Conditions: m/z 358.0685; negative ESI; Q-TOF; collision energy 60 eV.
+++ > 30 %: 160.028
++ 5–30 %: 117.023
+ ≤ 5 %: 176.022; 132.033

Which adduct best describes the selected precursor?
[M-H]-
MONOISOTOPIC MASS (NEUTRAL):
359.0751
From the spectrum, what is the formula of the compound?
C14H15F2N3O4S
Inferred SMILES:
O=c1[nH]c(=O)c2cc(S(=O)(=O)N3CCC(C(F)F)CC3)ccc2[nH]1
